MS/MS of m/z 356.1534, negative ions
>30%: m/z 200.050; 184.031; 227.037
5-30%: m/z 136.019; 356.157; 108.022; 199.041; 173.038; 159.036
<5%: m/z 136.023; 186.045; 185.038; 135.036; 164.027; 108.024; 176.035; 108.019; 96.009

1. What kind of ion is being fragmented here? [M-H]-
2. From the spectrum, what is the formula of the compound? C18H20FN5O2
3. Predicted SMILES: C1CN(C(=O)Nc2ccn(-c3cccc(F)c3C#N)n2)CCC1CCO
4. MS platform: Bruker timsTOF Pro 2
5. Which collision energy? 40 eV
6. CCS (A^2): 195.5
